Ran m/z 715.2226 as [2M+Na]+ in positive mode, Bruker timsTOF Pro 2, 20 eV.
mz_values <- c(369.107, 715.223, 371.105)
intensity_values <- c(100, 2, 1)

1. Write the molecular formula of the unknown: C15H20F2N2O3S
